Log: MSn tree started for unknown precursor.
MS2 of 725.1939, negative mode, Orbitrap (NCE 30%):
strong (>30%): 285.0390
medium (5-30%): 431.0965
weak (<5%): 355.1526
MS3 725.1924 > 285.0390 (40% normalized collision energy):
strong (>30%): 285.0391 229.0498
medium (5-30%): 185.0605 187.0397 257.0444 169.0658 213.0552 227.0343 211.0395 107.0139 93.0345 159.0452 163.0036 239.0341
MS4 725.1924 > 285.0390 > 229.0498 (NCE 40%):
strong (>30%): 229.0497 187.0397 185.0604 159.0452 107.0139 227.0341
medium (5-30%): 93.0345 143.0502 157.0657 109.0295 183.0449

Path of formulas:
C32H37O19- -(C17H28O13)-> C15H9O6- -(C2O2)-> C13H9O4-
1. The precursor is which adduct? [M-H]-
2. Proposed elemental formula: C32H38O19
3. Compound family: Flavonoid glycosides
4. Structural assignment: CC1OC(Oc2cc(O)c3c(=O)c(OC4OC(CO)C(OC5OC(CO)C(O)C(O)C5O)C4O)c(-c4ccc(O)cc4)oc3c2)C(O)C(O)C1O
